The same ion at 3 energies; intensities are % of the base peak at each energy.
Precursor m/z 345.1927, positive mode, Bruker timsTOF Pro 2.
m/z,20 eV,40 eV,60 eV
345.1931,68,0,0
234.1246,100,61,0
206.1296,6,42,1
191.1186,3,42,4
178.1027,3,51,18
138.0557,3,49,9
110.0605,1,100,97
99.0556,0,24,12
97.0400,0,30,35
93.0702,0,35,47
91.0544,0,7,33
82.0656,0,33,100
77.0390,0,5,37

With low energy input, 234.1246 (C12H16N3O2+) is the prominent product ion; with high energy input, 82.0656 (C5H8N+) is.
Adduct	[M+H]+
Formula	C18H24N4O3
Smiles	CCc1nnc(C23CCCC2CN(C(=O)c2oc(CC)nc2C)C3)o1
